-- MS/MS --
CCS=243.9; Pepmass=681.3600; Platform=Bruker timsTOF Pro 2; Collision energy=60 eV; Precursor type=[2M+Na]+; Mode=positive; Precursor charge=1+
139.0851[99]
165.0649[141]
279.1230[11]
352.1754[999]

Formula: C17H23N5O2
Smiles: c1c(-c2cccc(CNC(=O)NC(C)C(=O)N(C)C)c2)cnn1C
